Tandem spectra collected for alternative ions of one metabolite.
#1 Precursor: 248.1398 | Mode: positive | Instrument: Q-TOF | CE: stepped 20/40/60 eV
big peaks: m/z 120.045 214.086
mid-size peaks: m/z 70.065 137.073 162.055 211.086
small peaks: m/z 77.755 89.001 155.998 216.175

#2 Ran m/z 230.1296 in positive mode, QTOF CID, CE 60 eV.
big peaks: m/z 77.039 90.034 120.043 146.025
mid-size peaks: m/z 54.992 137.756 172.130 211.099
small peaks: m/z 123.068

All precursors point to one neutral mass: 247.1325 from 248.1398 as [M+H]+, 247.1329 from 230.1296 as [M+H-H2O]+.
Question: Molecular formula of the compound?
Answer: C13H17N3O2
Question: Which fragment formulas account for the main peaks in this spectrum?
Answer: from the [M+H]+ precursor, 214.086 C13H12NO2+; 162.055 C9H8NO2+; 120.045 C7H6NO+; 70.065 C4H8N+
Question: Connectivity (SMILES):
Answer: NC(=O)c1ccccc1NC(=O)CC1(N)CCC1
